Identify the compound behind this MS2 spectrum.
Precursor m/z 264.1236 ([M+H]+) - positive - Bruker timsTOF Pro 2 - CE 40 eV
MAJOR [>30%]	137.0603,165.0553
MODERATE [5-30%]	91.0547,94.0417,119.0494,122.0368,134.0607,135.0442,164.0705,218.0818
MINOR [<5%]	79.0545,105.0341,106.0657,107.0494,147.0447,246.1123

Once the [M+H]+ adduct is accounted for, M = 264.1236 - 1.0073 = 263.1163 Da.
Candidates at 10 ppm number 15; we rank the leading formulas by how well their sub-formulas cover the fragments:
C14H17NO4 +2.1 ppm, 100%
C7H14FN7O3 +8.0 ppm, 98%
C8H18N5O3P +6.1 ppm, 85%
The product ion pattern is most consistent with C14H17NO4 (mass error +2.1 ppm, RDBE 7).
Here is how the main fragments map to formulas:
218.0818 C12H12NO3+, loss of C2H6O
165.0553 C9H9O3+, loss of C5H9NO
137.0603 C8H9O2+, loss of C6H9NO2
135.0442 C8H7O2+, loss of C6H11NO2; methylenedioxybenzyl or methoxybenzoyl
122.0368 C7H6O2+, loss of C7H12NO2
94.0417 C6H6O+, loss of C8H12NO3
91.0547 C7H7+, loss of C7H11NO4; benzyl/tropylium
These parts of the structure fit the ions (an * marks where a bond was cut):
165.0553 *Cc1ccc(C(=O)O)c(OC)c1
122.0368 *c1ccc(C(=O)O)c(*)c1
Identification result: 4-[(cyclobutylformamido)methyl]-2-methoxybenzoic acid (C14H17NO4) with SMILES COc1cc(CNC(=O)C2CCC2)ccc1C(=O)O.
